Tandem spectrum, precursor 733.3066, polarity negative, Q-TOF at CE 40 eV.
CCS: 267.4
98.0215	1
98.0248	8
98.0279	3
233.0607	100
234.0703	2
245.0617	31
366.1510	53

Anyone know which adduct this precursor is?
[2M-H]-
What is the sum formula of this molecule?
C17H25N3O4S
Major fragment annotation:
98.0248 C4H4NO2-
Candidate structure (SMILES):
CCS(=O)(=O)NCCNC(=O)C1CC(=O)N(c2cccc(C)c2C)C1
